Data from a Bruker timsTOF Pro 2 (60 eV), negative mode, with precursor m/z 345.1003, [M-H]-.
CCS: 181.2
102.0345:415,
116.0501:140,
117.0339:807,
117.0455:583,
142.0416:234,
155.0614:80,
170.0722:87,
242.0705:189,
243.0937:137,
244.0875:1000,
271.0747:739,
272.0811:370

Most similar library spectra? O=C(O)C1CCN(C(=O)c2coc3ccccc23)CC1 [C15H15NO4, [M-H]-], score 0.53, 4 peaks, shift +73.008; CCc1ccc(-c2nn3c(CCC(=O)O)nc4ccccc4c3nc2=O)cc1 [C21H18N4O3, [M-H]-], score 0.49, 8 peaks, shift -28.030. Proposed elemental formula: C19H14N4O3. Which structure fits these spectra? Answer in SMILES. O=C(O)CCc1nc2ccccc2c2nc(=O)c(-c3ccccc3)nn12. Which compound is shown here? 3-{2-oxo-3-phenyl-2H-[1,2,4]triazino[2,3-c]quinazolin-6-yl}propanoic acid.
